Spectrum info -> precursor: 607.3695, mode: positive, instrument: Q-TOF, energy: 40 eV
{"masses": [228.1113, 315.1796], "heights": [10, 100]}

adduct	[2M+Na]+
formula	C15H24N4O2
precursor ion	C30H48N8NaO4+
fragments	315.1796 C15H24N4NaO2+, 228.1113 C11H15N3NaO+
smiles	Cc1cc(CN2CCCC(O)(CC(=O)N(C)C)C2)ncn1
